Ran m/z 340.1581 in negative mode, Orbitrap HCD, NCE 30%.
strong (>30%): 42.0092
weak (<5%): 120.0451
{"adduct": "[M-H]-", "neutral_mass": "341.1652", "precursor_ion": "C18H19FN5O-", "formula": "C18H20FN5O", "groups": "benzene ring; aryl fluoride", "smiles": "C(CC)n1nnnc1NCc1ccccc1OCc1ccc(F)cc1"}
